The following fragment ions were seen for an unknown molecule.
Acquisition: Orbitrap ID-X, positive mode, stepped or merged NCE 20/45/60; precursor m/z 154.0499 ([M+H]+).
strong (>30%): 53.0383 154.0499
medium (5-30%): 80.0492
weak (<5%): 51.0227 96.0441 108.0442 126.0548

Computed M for [M+H]+: 154.0499 - 1.0073 = 153.0426
Of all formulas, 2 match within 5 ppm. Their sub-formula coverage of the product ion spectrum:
C7H7NO3 +0.2 ppm, 100%
C5H9F2NS +1.6 ppm, 71%
Flag: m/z 108.0442 has no C5H9F2NS-derived formula; C7H7NO3 gives C6H6NO+.
The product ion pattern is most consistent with C7H7NO3 (mass error +0.2 ppm, RDBE 5).
Peak-by-peak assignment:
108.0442 C6H6NO+, loss of formic acid (or H2O + CO) (CH2O2)
80.0492 C5H6N+, loss of C2H2O3
Our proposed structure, O=C(O)c1coc(C2CC2)n1, matches the formula C7H7NO3.
